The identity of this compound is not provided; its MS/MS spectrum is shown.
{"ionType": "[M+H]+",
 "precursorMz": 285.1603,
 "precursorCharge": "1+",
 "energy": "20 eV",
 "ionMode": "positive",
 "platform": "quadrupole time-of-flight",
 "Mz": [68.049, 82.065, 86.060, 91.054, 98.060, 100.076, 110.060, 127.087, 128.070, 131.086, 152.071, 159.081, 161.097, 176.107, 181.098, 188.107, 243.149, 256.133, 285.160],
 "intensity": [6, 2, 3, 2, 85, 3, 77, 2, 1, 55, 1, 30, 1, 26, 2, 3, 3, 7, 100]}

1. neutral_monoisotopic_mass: 284.1525
2. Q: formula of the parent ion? C17H21N2O2+
3. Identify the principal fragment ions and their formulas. 131.086 C10H11+; 110.060 C6H8NO+; 98.060 C5H8NO+
4. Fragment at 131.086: C10H11+
5. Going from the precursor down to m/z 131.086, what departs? C7H10N2O2
6. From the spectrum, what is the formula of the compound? C17H20N2O2
7. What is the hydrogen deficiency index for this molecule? 9
8. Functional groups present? amide; benzene ring
9. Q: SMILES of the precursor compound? Cc1noc(C)c1CNC(=O)C1CC(c2ccccc2)C1
